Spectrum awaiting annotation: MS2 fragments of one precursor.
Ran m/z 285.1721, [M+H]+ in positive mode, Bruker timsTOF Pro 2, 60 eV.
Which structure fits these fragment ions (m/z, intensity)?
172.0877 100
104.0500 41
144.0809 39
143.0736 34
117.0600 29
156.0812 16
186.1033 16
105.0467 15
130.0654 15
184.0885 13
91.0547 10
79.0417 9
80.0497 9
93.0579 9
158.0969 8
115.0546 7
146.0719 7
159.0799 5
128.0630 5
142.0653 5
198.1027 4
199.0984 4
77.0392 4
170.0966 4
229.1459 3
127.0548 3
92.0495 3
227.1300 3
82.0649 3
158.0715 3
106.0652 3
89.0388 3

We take [M+H]+, so the intact neutral weighs 285.1721 - 1.0073 = 284.1648 Da.
Accurate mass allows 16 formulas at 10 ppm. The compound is C16H20N4O (+3.9 ppm, 9 rings plus double bonds).
Product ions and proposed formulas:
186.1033 C11H12N3+, loss of C5H9NO
184.0885 C11H10N3+, loss of C5H11NO
172.0877 C10H10N3+, loss of C6H11NO
146.0719 C8H8N3+, loss of C8H13NO
105.0467 C6H5N2+, loss of C10H16N2O
104.0500 C7H6N+, loss of C9H15N3O
93.0579 C6H7N+, loss of C10H14N3O
80.0497 C5H6N+, loss of C11H15N3O
79.0417 C5H5N+, loss of C11H16N3O
Here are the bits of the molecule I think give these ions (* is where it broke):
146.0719 *c1cc(-c2ccncc2)[nH]n1
80.0497 *c1ccncc1
79.0417 *c1ccncc1
Result: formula C16H20N4O, SMILES CCC(=O)N1CCC(c2cc(-c3ccncc3)[nH]n2)CC1
